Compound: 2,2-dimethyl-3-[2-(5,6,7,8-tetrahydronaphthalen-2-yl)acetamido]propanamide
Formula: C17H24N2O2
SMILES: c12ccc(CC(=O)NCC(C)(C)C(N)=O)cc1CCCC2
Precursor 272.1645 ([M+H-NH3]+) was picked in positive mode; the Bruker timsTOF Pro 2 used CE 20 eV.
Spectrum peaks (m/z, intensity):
244.170 / 100 [C16H22NO+]
145.102 / 78 [C11H13+]
272.165 / 60 [C17H22NO2+]
72.081 / 44 [C4H10N+]
174.128 / 34 [C12H16N+]
100.076 / 16 [C5H10NO+]
202.123 / 4 [C13H16NO+]
